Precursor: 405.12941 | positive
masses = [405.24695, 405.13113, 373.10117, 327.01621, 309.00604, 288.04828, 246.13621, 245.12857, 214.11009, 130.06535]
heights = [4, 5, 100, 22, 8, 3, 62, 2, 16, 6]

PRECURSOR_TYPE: [M+H]+. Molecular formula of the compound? C20H21FN2O4S. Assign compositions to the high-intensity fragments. 246.13621 C14H18N2O2+, 130.06535 C9H8N+. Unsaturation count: 11. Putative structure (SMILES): COCCCNC(=O)Cn1cc(S(=O)(=O)c2ccc(F)cc2)c2ccccc21. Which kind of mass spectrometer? Orbitrap ID-X. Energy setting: NCE 20%.
